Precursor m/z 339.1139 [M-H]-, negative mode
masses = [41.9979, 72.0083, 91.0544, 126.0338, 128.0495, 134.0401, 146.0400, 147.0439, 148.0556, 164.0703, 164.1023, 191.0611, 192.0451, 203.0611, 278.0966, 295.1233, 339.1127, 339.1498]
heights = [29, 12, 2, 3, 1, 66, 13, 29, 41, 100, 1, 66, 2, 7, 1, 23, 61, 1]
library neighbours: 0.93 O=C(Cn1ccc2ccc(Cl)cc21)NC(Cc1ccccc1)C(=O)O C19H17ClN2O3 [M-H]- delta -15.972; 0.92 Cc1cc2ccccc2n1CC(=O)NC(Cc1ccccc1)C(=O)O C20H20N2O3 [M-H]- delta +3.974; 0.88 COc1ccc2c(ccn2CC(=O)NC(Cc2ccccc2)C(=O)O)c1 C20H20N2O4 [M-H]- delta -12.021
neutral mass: 340.1223
formula: C19H17FN2O3
neutral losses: CO2 (carbon dioxide) to 295.1233
diagnostic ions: 41.9979 = cyanate
rdbe: 12
smiles: O=C(Cn1ccc2ccc(F)cc21)NC(Cc1ccccc1)C(=O)O
instrument: Orbitrap ID-X
collision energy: merged NCE 20/30/60
